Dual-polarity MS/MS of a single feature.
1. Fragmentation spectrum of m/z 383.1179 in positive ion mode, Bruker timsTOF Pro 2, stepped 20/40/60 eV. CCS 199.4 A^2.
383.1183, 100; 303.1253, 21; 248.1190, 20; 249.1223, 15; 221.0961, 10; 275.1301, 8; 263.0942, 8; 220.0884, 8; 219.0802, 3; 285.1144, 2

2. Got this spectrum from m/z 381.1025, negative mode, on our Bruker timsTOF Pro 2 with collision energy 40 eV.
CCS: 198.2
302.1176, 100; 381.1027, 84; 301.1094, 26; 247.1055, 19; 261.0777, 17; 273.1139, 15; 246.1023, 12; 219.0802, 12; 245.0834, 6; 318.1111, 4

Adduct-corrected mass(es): 382.1106 from 383.1179 as [M+H]+; 382.1098 from 381.1025 as [M-H]-.
FORMULA	C19H18N4O3S
FRAGMENTS	from the [M+H]+ precursor, 303.1253 C18H15N4O+; 275.1301 C17H15N4+; 263.0942 C15H11N4O+; 220.0884 C14H10N3+
NAME	1-{3-[(6-methanesulfonylquinazolin-4-yl)amino]phenyl}pyrrolidin-2-one
SMILES	CS(=O)(=O)c1ccc2ncnc(Nc3cccc(N4CCCC4=O)c3)c2c1
